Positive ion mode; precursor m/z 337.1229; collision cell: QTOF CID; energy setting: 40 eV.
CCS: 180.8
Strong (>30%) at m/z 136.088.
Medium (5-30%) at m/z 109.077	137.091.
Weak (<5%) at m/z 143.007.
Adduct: [M+H]+
Based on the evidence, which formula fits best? C16H18ClFN4O
Formula, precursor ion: C16H19ClFN4O+
Moieties: amide; secondary amine; benzene ring; pyrazole; aryl fluoride; aryl chloride
Any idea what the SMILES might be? CN(Cc1ccc(Cl)c(F)c1)C(=O)C1NCCc2c1cnn2C
Name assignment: N-[(4-chloro-3-fluorophenyl)methyl]-N,1-dimethyl-1H,4H,5H,6H,7H-pyrazolo[4,3-c]pyridine-4-carboxamide
